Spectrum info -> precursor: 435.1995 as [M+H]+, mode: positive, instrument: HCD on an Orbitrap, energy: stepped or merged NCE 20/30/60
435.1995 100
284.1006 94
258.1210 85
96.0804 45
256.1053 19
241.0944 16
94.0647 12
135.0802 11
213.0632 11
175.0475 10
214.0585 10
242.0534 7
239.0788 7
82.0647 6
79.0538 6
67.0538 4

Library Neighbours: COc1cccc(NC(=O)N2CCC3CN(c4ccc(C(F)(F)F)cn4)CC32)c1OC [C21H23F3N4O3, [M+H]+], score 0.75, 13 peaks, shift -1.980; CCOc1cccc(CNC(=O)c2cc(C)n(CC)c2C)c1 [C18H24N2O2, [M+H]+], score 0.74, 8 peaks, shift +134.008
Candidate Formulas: C22H25F3N4O2 (-1.7 ppm), C17H28F2N6O3S (+2.4 ppm), C19H34N2O5S2 (+3.0 ppm); 87 CHNOPSFCl formulas within 5 ppm
Formula: C22H25F3N4O2
Precursor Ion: C22H26F3N4O2+
Name: N-[2-(4-methoxyphenyl)ethyl]-5-[5-(trifluoromethyl)pyridin-2-yl]-octahydropyrrolo[3,4-b]pyrrole-1-carboxamide
Smiles: COc1ccc(CCNC(=O)N2CCC3CN(c4ccc(C(F)(F)F)cn4)CC32)cc1
